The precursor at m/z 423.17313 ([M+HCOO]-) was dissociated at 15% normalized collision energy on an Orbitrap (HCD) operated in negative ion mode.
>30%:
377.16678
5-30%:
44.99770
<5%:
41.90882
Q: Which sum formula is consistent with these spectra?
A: C20H24F2N2O3
Q: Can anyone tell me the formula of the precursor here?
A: C21H25F2N2O5-
Q: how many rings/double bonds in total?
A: 9
Q: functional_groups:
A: amide; alcohol; benzene ring; pyridine
Q: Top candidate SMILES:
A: CC(C)(O)C1CCC(NC(=O)c2cnc3cc(OC(F)F)ccc3c2)CC1
Q: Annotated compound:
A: HPGDS inhibitor 2
